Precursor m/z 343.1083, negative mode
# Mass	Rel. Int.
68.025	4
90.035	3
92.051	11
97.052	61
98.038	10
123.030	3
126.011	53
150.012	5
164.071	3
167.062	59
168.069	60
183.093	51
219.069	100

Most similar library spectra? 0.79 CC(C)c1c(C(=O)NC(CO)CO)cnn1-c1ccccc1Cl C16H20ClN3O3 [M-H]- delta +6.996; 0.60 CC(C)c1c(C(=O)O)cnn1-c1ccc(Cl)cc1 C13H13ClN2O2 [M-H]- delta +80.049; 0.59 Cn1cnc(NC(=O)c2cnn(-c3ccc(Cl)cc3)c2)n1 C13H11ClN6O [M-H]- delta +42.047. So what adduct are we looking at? [M-H]-. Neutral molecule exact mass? 344.1152. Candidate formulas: C9H16F4N8S (+0.3 ppm), C16H17ClN6O (+1.0 ppm), C10H18F2N4O7 (+3.5 ppm), C15H18F2N2O5 (-8.1 ppm); 81 CHNOPSFCl formulas within 10 ppm. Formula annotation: C16H17ClN6O. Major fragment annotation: 219.069 C12H12ClN2-, 168.069 C11H8N2-, 97.052 C3H5N4-. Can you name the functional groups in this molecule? amide, benzene ring, pyrazole, aryl chloride. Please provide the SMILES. CC(C)c1c(C(=O)NCc2nnc[nH]2)cnn1-c1ccccc1Cl. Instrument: Bruker timsTOF Pro 2. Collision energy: 40 eV. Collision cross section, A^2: 189.2.
